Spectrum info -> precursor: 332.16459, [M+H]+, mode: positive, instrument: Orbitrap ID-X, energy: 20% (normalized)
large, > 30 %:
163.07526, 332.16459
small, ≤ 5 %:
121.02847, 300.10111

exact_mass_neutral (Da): 331.1572. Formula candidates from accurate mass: C22H21NO2 (+0.3 ppm), C14H22F5NO2 (+0.7 ppm), C14H25N3O4S (+2.2 ppm), C15H18FN7O (+4.9 ppm); 21 CHNOPSFCl formulas within 5 ppm. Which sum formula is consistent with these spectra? C22H21NO2. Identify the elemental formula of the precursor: C22H22NO2+. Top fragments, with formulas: 163.07526 C10H11O2+. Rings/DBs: 13. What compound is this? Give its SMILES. CCCOc1ccc(C(=O)Nc2ccc3c4c(cccc24)CC3)cc1.
